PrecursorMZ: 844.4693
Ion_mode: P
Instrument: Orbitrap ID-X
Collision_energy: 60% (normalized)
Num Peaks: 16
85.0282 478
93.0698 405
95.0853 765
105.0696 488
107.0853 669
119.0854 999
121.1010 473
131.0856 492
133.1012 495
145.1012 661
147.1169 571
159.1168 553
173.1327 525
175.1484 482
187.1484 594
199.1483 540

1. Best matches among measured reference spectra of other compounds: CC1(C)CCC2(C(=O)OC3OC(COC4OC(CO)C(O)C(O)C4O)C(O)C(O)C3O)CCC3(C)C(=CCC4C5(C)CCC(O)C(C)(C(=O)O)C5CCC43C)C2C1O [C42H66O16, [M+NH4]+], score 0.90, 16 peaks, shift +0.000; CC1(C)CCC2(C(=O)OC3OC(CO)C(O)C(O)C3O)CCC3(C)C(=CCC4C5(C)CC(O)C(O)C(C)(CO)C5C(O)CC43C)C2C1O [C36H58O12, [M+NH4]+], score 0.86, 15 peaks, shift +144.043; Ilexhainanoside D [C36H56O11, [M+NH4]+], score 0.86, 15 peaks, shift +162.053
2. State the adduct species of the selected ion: [M+NH4]+
3. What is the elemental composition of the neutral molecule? C42H66O16
4. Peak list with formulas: 119.0854 C9H11+, 107.0853 C8H11+, 95.0853 C7H11+
5. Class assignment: Terpene glycosides
6. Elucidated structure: CC1CCC2(C(=O)OC3OC(COC4OC(CO)C(O)C(O)C4O)C(O)C(O)C3O)CCC3(C)C(=CCC4C5(C)CCC(O)C(C)(C(=O)O)C5CCC43C)C2C1(C)O
